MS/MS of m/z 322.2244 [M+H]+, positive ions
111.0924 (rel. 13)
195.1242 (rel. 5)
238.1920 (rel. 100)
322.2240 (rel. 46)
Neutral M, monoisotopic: 321.2165. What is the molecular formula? C16H27N5O2. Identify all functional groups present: lactam; tertiary amine; piperazine. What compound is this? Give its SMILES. Cc1noc(C2CN(CC3CCCCN(C)C3=O)CCN2C)n1. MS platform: Bruker timsTOF Pro 2. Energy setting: 20 eV. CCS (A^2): 172.2.
